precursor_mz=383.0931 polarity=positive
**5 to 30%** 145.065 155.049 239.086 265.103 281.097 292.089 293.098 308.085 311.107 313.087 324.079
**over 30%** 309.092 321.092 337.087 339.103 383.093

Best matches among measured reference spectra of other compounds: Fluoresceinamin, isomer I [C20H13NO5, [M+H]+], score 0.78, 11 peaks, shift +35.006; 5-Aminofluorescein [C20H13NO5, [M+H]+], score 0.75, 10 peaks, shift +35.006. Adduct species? [M+H]+. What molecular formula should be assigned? C24H14O5. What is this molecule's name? Resorcinolnaphthalein. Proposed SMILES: O=C1OC2(c3ccc(O)cc3Oc3cc(O)ccc32)c2cccc3cccc1c23. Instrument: Orbitrap ID-X. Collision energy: NCE 60%.
